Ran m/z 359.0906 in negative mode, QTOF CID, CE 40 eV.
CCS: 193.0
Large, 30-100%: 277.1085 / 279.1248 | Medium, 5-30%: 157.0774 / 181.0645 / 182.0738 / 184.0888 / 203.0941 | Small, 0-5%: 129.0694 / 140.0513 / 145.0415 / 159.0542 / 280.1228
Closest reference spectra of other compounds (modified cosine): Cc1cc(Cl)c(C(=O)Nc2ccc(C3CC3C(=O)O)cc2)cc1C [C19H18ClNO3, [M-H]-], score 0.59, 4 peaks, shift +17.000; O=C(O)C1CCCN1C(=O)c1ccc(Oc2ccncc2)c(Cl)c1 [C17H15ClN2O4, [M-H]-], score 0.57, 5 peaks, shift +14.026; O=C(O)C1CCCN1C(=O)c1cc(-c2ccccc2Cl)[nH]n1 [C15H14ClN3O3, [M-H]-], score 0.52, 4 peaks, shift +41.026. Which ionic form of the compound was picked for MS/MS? [M-H]-. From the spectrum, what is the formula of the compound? C17H17ClN4O3. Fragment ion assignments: 279.1248 C16H15N4O-, 277.1085 C16H13N4O-, 203.0941 C10H11N4O-, 184.0888 C11H10N3-. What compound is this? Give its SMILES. O=C(O)C1CCCN1C(=O)c1nc(C2CC2)n(-c2ccccc2Cl)n1. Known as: (2R)-1-[1-(2-chlorophenyl)-5-cyclopropyl-1H-1,2,4-triazole-3-carbonyl]pyrrolidine-2-carboxylic acid.
